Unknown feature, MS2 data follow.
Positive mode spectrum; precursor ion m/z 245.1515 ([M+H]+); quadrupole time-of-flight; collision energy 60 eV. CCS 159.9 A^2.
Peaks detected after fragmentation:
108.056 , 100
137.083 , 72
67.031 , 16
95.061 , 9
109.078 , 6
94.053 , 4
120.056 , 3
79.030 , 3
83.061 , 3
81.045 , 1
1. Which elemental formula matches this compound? C12H16N6
2. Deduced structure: Cc1cc(N2CCc3c(ncn3C)C2)nc(N)n1
